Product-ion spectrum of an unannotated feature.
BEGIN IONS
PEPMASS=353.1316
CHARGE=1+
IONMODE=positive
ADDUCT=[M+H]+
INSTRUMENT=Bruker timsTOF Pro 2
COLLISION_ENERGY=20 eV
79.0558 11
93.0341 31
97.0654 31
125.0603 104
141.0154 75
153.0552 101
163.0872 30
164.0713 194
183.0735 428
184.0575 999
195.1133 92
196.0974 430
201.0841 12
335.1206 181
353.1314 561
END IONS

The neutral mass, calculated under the [M+H]+ assumption, is 353.1316 - 1.0073 = 352.1243 Da.
Taking C17H18F2N2O4 from the 89 candidates at 10 ppm (+2.4 ppm error, RDBE 9).
Taking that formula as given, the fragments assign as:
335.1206 C17H17F2N2O3+, loss of water (H2O)
195.1133 C10H15N2O2+, loss of C7H4F2O2
184.0575 C9H8F2NO+, loss of C8H11NO3
183.0735 C9H9F2N2+, loss of C8H10O4
141.0154 C7H3F2O+, loss of C10H16N2O3
The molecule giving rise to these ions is COC(=O)C12CC(C(=O)NCCNC(=O)c3c(F)cccc3F)(C1)C2 (C17H18F2N2O4).
Can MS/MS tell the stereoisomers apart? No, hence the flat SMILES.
